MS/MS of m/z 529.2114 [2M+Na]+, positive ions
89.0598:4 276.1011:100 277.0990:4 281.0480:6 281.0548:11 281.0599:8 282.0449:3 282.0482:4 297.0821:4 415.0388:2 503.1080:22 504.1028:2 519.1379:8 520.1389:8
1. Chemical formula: C13H16FNO3
2. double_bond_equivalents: 6
3. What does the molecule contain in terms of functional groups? carboxylic acid; amide; benzene ring; aryl fluoride
4. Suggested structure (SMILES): CC(CC(=O)O)NC(=O)C(C)c1cccc(F)c1
5. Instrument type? Bruker timsTOF Pro 2
6. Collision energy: 20 eV
7. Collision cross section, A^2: 217.9
